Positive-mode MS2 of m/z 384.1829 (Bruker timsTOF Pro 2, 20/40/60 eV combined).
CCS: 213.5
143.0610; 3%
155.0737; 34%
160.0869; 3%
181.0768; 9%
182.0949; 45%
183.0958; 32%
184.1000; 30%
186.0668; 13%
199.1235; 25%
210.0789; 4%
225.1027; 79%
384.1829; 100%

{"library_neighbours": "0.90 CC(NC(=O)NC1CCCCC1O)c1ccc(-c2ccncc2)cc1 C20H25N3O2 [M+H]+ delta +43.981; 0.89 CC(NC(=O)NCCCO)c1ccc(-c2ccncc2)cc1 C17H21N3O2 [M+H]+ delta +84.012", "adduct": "[M+H]+", "formula": "C23H21N5O", "smiles": "CC(NC(=O)Nc1cnn(-c2ccccc2)c1)c1ccc(-c2ccncc2)cc1", "name": "3-(1-phenyl-1H-pyrazol-4-yl)-1-{1-[4-(pyridin-4-yl)phenyl]ethyl}urea"}
